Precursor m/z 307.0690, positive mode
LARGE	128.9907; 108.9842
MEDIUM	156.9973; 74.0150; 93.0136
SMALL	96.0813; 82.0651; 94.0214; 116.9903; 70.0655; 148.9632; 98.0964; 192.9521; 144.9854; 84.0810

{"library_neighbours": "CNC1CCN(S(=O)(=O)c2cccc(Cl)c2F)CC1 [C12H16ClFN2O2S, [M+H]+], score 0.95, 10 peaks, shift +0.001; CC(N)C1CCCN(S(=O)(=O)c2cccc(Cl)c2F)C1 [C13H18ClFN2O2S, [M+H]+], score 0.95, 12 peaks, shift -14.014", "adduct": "[M+H]+", "candidate_formulas": "C11H15ClN2O6 (-0.5 ppm), C13H14N4OS2 (+2.7 ppm), C12H16ClFN2O2S (+4.0 ppm), C11H18Cl2F2O3 (+5.3 ppm), C13H8F6N2 (+8.4 ppm); 78 CHNOPSFCl formulas within 10 ppm", "formula": "C12H16ClFN2O2S", "precursor_ion": "C12H17ClFN2O2S+", "groups": "secondary amine, sulfonamide, benzene ring, pyrrolidine, aryl fluoride, aryl chloride", "smiles": "CNCC1CCCN1S(=O)(=O)c1cccc(Cl)c1F", "name": "{[1-(3-chloro-2-fluorobenzenesulfonyl)pyrrolidin-2-yl]methyl}(methyl)amine", "instrument": "Bruker timsTOF Pro 2", "collision_energy": "60 eV", "ccs": "163.7"}
